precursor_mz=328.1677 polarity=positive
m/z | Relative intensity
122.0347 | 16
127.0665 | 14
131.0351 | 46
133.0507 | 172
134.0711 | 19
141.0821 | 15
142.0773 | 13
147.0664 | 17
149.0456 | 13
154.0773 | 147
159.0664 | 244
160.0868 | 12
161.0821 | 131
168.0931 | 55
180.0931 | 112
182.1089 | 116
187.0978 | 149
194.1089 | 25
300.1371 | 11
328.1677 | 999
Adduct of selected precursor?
[M+H]+
So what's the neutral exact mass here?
327.1608
Which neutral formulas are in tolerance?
C16H18FN7 (-1.1 ppm), C16H26NO4P (+1.5 ppm), C12H27Cl2N5O (+3.5 ppm), C13H24F3N3OS (+3.7 ppm), C11H27ClN5O2P (+4.1 ppm); 18 CHNOPSFCl formulas within 5 ppm
What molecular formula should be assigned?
C16H18FN7
Deduce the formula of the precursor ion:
C16H19FN7+
Major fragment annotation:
187.0978 C10H11N4+, 159.0664 C8H7N4+, 133.0507 C6H5N4+
Candidate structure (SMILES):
C1CN(c2ncnc(CC)c2F)CCCN1c1nccc(C#N)n1
Which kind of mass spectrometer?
Orbitrap ID-X
Energy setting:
stepped or merged NCE 20/45/60
